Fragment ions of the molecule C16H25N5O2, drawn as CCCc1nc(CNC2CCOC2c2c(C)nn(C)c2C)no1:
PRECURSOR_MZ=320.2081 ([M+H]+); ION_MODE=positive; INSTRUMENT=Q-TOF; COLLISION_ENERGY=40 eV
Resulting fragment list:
98.0602	154
111.0923	283
112.0508	105
123.0922	999
137.1078	126
147.0927	95
149.1079	136
151.0871	228
162.1044	133
179.1205	148
190.1344	85
